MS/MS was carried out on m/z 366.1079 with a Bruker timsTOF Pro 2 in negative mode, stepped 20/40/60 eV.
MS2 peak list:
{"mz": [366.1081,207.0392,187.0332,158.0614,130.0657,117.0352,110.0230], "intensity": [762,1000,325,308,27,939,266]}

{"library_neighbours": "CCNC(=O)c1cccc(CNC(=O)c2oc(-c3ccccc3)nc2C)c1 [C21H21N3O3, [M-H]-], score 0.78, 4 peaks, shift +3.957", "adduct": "[M-H]-", "formula": "C17H16F3N3O3", "precursor_ion": "C17H15F3N3O3-", "groups": "amide, lactam, benzene ring, trifluoromethyl", "smiles": "Cc1nc(-c2ccccc2)oc1C(=O)NC1CCN(CC(F)(F)F)C1=O", "name": "4-methyl-N-[2-oxo-1-(2,2,2-trifluoroethyl)pyrrolidin-3-yl]-2-phenyl-1,3-oxazole-5-carboxamide"}
